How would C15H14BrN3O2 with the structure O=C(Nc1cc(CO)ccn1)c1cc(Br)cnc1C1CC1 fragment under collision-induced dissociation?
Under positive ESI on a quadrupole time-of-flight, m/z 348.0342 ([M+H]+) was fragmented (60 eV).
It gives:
239.966 : 130; 223.972 : 54 <C9H7BrNO+>; 221.956 : 113 <C9H5BrNO+>; 195.976 : 228 <C8H7BrN+>; 193.960 : 172 <C8H5BrN+>; 145.052 : 98 <C9H7NO+>; 125.071 : 58 <C6H9N2O+>; 123.056 : 211 <C6H7N2O+>; 117.058 : 591 <C8H7N+>; 108.069 : 999 <C6H8N2+>; 107.061 : 94 <C6H7N2+>; 95.061 : 73 <C5H7N2+>; 91.042 : 422 <C6H5N+>; 90.047 : 76; 89.039 : 55; 80.050 : 511 <C5H6N+>
Ion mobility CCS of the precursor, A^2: 184.4
